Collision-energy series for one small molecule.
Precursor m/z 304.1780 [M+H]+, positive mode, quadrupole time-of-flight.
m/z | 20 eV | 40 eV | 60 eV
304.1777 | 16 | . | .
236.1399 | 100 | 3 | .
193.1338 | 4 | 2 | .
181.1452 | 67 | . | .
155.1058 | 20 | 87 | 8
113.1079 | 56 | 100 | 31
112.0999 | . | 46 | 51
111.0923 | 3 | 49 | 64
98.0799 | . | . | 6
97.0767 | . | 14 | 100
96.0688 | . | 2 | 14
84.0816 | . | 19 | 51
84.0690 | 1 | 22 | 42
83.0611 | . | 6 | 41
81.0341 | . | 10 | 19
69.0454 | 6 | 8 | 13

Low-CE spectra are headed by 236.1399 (C12H18N3O2+); high-CE spectra are headed by 97.0767 (C5H9N2+).
{"fragments": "236.1399 C12H18N3O2+, 181.1452 C9H17N4+, 113.1079 C6H13N2+, 112.0999 C6H12N2+, 111.0923 C6H11N2+, 97.0767 C5H9N2+, 96.0688 C5H8N2+, 84.0816 C5H10N+", "formula": "C15H21N5O2", "smiles": "CCN1CCN(C(=O)NCc2ccoc2)CC1c1ncc[nH]1"}
